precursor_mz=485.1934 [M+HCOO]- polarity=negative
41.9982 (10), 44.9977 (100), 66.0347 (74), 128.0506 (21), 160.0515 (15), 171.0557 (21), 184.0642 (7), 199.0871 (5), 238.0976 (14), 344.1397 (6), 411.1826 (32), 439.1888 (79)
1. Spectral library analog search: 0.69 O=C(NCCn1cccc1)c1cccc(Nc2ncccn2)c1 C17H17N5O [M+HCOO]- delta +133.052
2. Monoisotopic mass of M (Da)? 440.1961
3. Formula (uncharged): C25H24N6O2
4. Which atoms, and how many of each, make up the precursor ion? C26H25N6O4-
5. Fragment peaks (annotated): 439.1888 C25H23N6O2-; 171.0557 C10H7N2O-; 160.0515 C8H6N3O-; 128.0506 C9H6N-; 66.0347 C4H4N-
6. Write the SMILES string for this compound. COc1ccc2[nH]cc(CCNC(=O)c3nnn(Cc4ccccc4)c3-n3cccc3)c2c1
7. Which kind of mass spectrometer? Orbitrap ID-X
8. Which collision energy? stepped or merged NCE 15/20/60
